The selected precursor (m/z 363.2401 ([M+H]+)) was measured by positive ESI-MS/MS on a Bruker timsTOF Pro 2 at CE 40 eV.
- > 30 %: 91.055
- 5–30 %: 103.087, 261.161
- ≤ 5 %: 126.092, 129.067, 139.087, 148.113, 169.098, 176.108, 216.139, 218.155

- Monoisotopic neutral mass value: 362.2318
- formula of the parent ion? C19H31N4O3+
- Which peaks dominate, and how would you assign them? 261.161 C15H21N2O2+; 218.155 C14H20NO+; 103.087 C4H11N2O+; 91.055 C7H7+
- m/z 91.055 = C7H7+
- Which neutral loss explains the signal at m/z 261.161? C4H10N2O
- Characteristic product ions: 91.055 = benzyl/tropylium
- Which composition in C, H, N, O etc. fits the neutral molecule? C19H30N4O3
- Unsaturation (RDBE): 7
- Which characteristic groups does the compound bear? amide, tertiary amine, urea, benzene ring, morpholine
- Structure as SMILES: CCNC(=O)CNC(=O)NC(CC)C1CN(Cc2ccccc2)CCO1
